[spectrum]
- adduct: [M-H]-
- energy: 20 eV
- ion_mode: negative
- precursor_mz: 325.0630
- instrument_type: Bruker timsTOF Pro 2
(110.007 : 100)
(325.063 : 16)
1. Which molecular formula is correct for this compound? C15H13F3N2OS
2. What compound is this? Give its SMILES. c1ccc(C(F)(F)F)c(NC(=O)CCSc2ccccn2)c1
